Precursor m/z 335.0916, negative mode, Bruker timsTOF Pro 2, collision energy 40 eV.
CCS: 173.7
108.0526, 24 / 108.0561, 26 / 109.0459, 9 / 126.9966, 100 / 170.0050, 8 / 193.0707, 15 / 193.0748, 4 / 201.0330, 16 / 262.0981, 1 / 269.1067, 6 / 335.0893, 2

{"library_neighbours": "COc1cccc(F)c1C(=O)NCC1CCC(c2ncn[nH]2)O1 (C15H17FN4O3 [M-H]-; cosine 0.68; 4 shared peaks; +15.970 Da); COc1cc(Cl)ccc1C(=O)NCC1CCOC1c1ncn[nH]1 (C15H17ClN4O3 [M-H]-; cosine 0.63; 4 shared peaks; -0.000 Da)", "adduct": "[M-H]-", "neutral_mass": "336.0989", "formula": "C15H17ClN4O3", "smiles": "COc1cccc(Cl)c1C(=O)NCC1CCOC1c1ncn[nH]1"}
